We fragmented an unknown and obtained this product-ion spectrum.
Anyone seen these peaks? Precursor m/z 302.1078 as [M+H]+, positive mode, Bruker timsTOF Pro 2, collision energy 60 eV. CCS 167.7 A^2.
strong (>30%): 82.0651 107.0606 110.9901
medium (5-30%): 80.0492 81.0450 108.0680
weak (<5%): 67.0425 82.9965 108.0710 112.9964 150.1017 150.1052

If [M+H]+ is correct, the neutral compound is 302.1078 - 1.0073 = 301.1005 Da.
10 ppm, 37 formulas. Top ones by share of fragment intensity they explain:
C14H15N5OS +2.6 ppm, 99%
C9H15F4N5S +7.0 ppm, 100%
C11H19N5OS2 -8.6 ppm, 100%
Candidates C14H15N5OS and C9H15F4N5S explain the spectrum equally; C14H15N5OS is correct (+2.6 ppm, RDBE 10).
Consistent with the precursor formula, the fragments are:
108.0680 C6H8N2+, loss of C8H8N3OS
107.0606 C6H7N2+, loss of C8H9N3OS
82.0651 C5H8N+, loss of C9H8N4OS
81.0450 C4H5N2+, loss of C10H11N3OS
80.0492 C5H6N+, loss of C9H10N4OS
Fragment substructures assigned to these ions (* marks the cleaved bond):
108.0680 *CC(C*)n1cccn1
107.0606 *CC(C*)n1cccn1
82.0651 *C1CN(C(*)C)C1
81.0450 *C(*)n1cccn1
The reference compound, CC(c1nnc(-c2cccs2)o1)N1CC(n2cccn2)C1, has the formula C14H15N5OS.
